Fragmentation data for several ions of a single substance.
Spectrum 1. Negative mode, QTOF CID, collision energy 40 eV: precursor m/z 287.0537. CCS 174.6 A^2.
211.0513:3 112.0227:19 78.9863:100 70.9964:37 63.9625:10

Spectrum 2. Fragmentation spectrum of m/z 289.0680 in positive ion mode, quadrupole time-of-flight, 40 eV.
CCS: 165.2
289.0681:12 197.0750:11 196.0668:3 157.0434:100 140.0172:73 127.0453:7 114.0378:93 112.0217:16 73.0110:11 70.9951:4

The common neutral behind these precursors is 288.0610 from 287.0537 as [M-H]-, 288.0607 from 289.0680 as [M+H]+.
1. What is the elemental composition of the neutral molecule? C11H16N2O3S2
2. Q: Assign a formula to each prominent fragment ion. from the [M+H]+ precursor, 157.0434 C6H9N2OS+, 140.0172 C6H6NOS+, 114.0378 C5H8NS+, 112.0217 C5H6NS+, 73.0110 C3H5S+
3. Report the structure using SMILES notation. Cc1nc(C)c(C(=O)NC2(C)CCS(=O)(=O)C2)s1
